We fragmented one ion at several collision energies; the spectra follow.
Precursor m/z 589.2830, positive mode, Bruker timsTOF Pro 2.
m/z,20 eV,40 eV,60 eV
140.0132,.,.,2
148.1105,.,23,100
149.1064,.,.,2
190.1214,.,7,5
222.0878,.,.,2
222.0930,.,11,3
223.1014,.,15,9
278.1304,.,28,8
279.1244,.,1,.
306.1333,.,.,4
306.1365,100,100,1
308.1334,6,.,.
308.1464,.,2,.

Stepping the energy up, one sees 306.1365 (C12H21N5NaOS+) lose its lead to 148.1105 (C8H15NNa+).
ADDUCT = [2M+Na]+
FORMULA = C12H21N5OS
SMILES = CCN(C(=O)CSc1nnnn1C)C1CCCCC1
